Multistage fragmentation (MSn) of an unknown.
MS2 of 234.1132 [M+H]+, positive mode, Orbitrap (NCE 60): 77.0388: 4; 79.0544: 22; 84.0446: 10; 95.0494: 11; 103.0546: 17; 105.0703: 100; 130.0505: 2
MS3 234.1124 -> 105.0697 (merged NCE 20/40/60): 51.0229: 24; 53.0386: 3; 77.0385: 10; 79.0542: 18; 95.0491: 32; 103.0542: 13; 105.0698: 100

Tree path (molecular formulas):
C13H16NO3+ -(C5H7NO3)-> C8H9+
formula	C13H15NO3
smiles	CC(c1ccccc1)N1CC(C(=O)O)CC1=O
